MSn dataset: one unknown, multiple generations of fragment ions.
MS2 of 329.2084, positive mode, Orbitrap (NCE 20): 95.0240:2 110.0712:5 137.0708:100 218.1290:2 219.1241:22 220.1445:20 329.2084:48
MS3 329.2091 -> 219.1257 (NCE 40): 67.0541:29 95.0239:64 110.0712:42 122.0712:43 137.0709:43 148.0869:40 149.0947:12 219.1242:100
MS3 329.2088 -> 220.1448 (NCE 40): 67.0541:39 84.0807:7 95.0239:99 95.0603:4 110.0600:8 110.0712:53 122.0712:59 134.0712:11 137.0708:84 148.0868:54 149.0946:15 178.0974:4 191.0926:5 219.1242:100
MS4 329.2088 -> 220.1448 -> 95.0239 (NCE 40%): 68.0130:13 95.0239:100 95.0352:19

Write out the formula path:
C17H25N6O+ -(C6H10N2)-> C11H15N4O+
C17H25N6O+ -(C5H7N3)-> C12H18N3O+ -(C8H15N)-> C4H3N2O+
adduct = [M+H]+
formula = C17H24N6O
smiles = CC(C)n1cc(C(=O)N2CCC(N(C)c3cccnn3)CC2)cn1
name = N-methyl-N-{1-[1-(propan-2-yl)-1H-pyrazole-4-carbonyl]piperidin-4-yl}pyridazin-3-amine
